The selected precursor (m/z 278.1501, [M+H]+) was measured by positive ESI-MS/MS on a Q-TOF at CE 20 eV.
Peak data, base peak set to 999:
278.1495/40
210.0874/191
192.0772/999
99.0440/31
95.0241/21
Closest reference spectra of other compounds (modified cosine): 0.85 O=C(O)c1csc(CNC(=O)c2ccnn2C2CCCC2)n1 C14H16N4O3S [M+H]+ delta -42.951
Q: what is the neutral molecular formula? C14H19N3O3
Identify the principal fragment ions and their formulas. 210.0874 C9H12N3O3+, 192.0772 C9H10N3O2+, 99.0440 C5H7O2+
double_bond_equivalents: 7
Any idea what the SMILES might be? C(=O)(O)C1CC(NC(=O)c2ccnn2C2CCCC2)C1
